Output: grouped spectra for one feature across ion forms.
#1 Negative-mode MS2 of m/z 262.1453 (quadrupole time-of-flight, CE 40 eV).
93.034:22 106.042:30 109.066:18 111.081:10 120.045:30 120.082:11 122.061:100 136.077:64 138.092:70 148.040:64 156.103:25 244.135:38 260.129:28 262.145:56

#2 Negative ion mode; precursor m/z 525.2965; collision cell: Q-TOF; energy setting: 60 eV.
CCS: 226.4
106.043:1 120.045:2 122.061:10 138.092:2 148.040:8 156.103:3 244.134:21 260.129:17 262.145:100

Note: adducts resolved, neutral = 263.1526 from 262.1453 as [M-H]-, 263.1519 from 525.2965 as [2M-H]-.
Suggest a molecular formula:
C15H21NO3
Major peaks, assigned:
from the [2M-H]- precursor, 262.145 C15H20NO3-; 244.134 C15H18NO2-; 156.103 C8H14NO2-; 148.040 C8H6NO2-; 122.061 C7H8NO-
Annotation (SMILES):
O=C(CC1CCCCC1O)NCc1cccc(O)c1
Molecule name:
2-[(1S,2R)-2-hydroxycyclohexyl]-N-[(3-hydroxyphenyl)methyl]acetamide
